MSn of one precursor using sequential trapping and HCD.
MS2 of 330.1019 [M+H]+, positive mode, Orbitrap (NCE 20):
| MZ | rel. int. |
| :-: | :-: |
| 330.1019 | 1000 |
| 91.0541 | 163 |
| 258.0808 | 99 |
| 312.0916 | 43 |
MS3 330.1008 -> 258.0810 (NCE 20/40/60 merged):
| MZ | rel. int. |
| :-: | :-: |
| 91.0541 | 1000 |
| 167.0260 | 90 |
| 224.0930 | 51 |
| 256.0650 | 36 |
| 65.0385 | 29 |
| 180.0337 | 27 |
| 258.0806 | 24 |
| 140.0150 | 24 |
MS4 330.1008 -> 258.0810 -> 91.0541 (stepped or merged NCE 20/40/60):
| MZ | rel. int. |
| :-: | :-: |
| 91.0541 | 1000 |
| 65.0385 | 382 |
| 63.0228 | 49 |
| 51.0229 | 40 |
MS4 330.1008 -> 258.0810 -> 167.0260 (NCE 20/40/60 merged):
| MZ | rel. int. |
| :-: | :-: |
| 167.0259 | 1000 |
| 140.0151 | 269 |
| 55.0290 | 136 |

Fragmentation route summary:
C15H16N5O2S+ -(C3H4O2)-> C12H12N5S+ -(C5H5N5S)-> C7H7+
C15H16N5O2S+ -(C3H4O2)-> C12H12N5S+ -(C7H7)-> C5H5N5S+
1. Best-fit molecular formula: C15H15N5O2S
2. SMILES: CC(Sc1nc2c(N)ncnc2n1Cc1ccccc1)C(=O)O
